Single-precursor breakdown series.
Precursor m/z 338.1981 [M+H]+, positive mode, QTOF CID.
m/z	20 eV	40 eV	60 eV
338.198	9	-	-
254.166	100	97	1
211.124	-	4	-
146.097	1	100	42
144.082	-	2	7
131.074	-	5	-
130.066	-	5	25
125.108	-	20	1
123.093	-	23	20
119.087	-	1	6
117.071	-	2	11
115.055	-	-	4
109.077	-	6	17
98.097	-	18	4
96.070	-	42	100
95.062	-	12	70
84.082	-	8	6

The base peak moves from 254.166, C16H20N3+, at the lowest energy to 96.070, C5H8N2+, at the highest.
Q: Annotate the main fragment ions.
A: 254.166 C16H20N3+, 146.097 C10H12N+, 130.066 C9H8N+, 125.108 C7H13N2+, 123.093 C7H11N2+, 117.071 C9H9+, 109.077 C6H9N2+, 96.070 C5H8N2+
Q: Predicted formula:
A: C19H23N5O
Q: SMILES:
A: Cc1nnc(C2Cc3ccccc3CN2CCCc2cncn2C)o1
Q: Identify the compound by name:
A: 3-(5-methyl-1,3,4-oxadiazol-2-yl)-2-[3-(1-methyl-1H-imidazol-5-yl)propyl]-1,2,3,4-tetrahydroisoquinoline
